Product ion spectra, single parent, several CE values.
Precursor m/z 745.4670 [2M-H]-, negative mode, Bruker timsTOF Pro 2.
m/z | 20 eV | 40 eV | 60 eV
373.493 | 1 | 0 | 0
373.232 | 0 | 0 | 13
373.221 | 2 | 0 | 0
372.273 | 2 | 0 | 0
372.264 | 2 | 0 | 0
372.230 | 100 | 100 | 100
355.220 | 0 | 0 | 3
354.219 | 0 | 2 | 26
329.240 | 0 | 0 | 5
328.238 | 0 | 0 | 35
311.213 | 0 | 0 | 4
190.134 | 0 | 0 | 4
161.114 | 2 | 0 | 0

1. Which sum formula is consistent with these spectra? C21H31N3O3
2. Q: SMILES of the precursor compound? CC(C)(C)c1ncc2c(n1)CCN(C(=O)CC1(CC(=O)O)CCCCC1)C2
